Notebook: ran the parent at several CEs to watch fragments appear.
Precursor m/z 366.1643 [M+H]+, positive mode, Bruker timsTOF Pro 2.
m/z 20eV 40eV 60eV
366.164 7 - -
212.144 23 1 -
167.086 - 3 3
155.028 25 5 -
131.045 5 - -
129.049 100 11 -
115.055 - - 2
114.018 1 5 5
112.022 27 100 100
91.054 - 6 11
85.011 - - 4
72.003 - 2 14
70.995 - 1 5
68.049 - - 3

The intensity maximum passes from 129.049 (C5H9N2S+) at low energy to 112.022 (C5H6NS+) at high energy.
Formula: C21H23N3OS
Smiles: Cc1csc(CNC(=O)NCCC(c2ccccc2)c2ccccc2)n1
